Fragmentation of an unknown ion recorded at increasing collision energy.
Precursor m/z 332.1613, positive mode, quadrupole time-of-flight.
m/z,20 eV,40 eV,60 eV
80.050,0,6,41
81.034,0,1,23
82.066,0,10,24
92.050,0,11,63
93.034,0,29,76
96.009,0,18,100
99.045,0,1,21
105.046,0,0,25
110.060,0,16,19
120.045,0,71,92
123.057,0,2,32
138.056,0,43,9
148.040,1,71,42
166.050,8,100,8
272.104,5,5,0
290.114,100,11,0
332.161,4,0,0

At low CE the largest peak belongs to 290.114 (C14H16N3O4+); by high CE, 96.009 (C4H2NO2+) is largest.
adduct	[M+H]+
formula	C17H21N3O4
smiles	CC(C)Oc1cc(CNC(=O)c2ncoc2C2CCCO2)ccn1
